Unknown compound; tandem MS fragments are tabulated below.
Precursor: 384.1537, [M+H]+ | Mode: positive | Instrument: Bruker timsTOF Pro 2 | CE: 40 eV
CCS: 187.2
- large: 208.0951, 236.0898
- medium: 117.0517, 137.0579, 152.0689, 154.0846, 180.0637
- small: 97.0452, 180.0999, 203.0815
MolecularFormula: C18H20F3N3O3. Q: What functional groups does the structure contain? amide, methoxy, benzene ring, piperidine, trifluoromethyl. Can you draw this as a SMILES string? COc1ccc(-c2noc(CCC(=O)N3CCCC(C(F)(F)F)C3)n2)cc1. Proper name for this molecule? 3-[3-(4-methoxyphenyl)-1,2,4-oxadiazol-5-yl]-1-[3-(trifluoromethyl)piperidin-1-yl]propan-1-one.
